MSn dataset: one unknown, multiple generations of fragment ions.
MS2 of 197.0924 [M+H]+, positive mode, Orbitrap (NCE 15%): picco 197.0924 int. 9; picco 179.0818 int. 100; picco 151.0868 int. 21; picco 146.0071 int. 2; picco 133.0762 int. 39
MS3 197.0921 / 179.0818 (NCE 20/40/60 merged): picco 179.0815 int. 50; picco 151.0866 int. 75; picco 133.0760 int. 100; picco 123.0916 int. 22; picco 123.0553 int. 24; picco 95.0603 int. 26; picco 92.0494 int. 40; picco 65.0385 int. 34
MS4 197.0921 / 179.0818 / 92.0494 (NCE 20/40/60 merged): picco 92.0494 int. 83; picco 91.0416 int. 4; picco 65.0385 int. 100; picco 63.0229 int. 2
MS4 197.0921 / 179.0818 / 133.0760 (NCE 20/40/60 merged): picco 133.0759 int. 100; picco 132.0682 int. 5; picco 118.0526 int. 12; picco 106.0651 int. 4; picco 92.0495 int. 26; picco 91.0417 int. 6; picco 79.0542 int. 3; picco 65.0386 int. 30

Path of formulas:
C9H13N2O3+, minus H2O gives C9H11N2O2+, minus C3H5NO2 gives C6H6N+
C9H13N2O3+, minus H2O gives C9H11N2O2+, minus CH2O2 gives C8H9N2+
1. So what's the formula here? C9H12N2O3
2. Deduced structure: Cn1cc(C(=O)O)c(C2CCOC2)n1
